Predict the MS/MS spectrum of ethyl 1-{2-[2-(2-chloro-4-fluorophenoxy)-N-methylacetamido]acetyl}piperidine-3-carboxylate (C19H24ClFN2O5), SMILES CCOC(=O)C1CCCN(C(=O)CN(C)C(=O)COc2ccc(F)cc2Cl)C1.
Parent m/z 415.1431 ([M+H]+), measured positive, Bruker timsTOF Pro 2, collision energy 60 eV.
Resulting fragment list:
#mass/charge, norm. int.
84.082, 10
95.030, 18
101.060, 3
111.001, 4
112.077, 7
128.991, 17
131.007, 23
138.996, 3
156.998, 5
158.118, 9
159.001, 100
202.044, 2
